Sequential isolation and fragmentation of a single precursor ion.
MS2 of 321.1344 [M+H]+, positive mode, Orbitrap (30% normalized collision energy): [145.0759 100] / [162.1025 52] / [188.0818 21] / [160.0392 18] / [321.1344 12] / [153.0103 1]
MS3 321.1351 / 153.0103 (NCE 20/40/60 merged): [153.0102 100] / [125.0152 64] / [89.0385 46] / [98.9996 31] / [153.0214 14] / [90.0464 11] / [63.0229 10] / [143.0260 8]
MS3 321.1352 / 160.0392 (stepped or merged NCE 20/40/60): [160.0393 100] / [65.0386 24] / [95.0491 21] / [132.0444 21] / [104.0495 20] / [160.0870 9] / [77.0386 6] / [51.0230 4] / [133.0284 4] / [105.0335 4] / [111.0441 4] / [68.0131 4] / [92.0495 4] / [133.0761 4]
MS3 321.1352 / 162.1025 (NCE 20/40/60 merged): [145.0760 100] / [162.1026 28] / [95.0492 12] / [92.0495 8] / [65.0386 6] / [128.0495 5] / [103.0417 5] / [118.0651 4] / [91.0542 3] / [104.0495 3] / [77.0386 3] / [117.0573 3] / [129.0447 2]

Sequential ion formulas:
C18H17N4O2+, minus C9H11N3 gives C9H6NO2+
C18H17N4O2+, minus C9H5NO2 gives C9H12N3+
formula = C18H16N4O2
smiles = Cn1c(CNC(=O)Cc2noc3ccccc23)nc2ccccc21
